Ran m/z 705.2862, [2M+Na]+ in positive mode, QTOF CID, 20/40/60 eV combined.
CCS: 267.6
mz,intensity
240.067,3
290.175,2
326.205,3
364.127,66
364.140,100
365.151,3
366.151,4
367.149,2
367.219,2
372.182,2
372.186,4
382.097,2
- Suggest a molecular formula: C17H19N5O3
